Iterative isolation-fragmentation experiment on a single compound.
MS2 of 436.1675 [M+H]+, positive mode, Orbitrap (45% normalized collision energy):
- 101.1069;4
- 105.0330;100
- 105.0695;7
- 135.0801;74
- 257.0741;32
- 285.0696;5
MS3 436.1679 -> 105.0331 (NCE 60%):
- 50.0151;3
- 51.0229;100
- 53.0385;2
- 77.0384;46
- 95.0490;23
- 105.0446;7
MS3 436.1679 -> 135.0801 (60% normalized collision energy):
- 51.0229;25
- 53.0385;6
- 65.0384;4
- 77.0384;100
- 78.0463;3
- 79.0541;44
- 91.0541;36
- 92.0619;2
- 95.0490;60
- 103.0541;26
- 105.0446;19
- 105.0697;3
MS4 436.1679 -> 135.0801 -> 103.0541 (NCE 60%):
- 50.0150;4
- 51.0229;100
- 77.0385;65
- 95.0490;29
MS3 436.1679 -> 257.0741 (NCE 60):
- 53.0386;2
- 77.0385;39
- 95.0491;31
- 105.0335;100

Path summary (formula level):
C24H26N3O3S+ -(C17H21N3O2S)-> C7H5O+
C24H26N3O3S+ -(C15H15N3O2S)-> C9H11O+ -(CH4O)-> C8H7+
C24H26N3O3S+ -(C10H13NO2)-> C14H13N2OS+
FORMULA	C24H25N3O3S
SMILES	COc1ccccc1CCNC(=O)C1CCCc2sc(NC(=O)c3ccccc3)nc21
